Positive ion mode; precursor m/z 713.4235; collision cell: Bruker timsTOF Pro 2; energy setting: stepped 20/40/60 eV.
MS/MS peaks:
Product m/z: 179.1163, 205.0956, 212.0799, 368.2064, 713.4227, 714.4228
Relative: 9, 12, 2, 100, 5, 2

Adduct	[2M+Na]+
Neutral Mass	345.2165
Fragments	368.2064 C18H27N5NaO2+, 205.0956 C9H14N2NaO2+, 179.1163 C8H16N2NaO+
Formula	C18H27N5O2
Rdbe	8
Smiles	CC(C)(C)n1cc(C#N)cc1NC(=O)NCCC(=O)N1CCCCC1
Name	3-(1-tert-butyl-4-cyano-1H-pyrrol-2-yl)-1-[3-oxo-3-(piperidin-1-yl)propyl]urea
